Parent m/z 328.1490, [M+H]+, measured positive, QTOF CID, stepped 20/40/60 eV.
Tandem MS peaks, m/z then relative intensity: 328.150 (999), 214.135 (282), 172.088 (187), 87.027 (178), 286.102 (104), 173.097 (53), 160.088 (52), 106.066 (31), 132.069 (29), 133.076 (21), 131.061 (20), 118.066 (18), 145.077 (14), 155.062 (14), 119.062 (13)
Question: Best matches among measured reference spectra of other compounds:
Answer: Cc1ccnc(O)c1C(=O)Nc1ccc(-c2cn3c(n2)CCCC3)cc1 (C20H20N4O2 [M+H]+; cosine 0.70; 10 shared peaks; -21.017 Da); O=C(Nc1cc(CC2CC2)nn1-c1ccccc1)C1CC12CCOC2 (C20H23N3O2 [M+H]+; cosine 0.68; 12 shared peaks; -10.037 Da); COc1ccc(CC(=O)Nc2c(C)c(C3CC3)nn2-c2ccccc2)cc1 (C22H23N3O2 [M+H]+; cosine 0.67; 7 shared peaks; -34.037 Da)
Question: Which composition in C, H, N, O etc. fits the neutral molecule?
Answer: C18H21N3OS
Question: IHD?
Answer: 10
Question: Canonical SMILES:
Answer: O=C(Nc1cc(CC2CC2)nn1-c1ccccc1)C1CCCS1
